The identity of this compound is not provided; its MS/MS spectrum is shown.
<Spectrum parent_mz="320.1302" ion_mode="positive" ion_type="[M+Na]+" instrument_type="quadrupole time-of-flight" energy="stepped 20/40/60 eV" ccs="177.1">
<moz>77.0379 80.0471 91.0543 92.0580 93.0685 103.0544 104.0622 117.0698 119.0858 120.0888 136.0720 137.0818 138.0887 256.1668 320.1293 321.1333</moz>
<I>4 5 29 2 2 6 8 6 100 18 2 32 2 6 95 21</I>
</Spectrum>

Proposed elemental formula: C15H23NO3S
SMILES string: C(c1cc(C)ccc1C)S(=O)(=O)C(C)C(=O)NC(C)C
